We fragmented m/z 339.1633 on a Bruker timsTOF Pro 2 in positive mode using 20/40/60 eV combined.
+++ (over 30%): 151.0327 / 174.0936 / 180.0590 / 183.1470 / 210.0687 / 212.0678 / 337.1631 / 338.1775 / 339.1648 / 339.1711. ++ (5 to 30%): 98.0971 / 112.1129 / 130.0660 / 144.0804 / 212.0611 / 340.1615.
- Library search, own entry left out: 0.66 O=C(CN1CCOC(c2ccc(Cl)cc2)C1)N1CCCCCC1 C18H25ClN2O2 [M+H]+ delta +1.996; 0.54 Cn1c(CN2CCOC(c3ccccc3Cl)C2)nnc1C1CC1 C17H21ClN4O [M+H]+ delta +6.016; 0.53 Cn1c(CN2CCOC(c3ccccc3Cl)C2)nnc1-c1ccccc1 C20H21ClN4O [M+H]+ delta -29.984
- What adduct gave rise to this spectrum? [M+NH4]+
- Candidate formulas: C13H18F3N3O3 (-1.7 ppm), C16H17F2N3O2 (+1.8 ppm), C9H14F3N9O (+6.6 ppm); 41 CHNOPSFCl formulas within 10 ppm
- Identify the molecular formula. C16H17F2N3O2
- Formula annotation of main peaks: 210.0687 C9H9FN3O2+, 144.0804 C10H10N+
- Annotated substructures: amide; alcohol; benzene ring; pyrazole
- Tentative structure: Cn1nc(C(=O)N2CCc3ccccc3C2CO)cc1C(F)F
- Which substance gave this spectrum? {2-[5-(difluoromethyl)-1-methyl-1H-pyrazole-3-carbonyl]-1,2,3,4-tetrahydroisoquinolin-1-yl}methanol
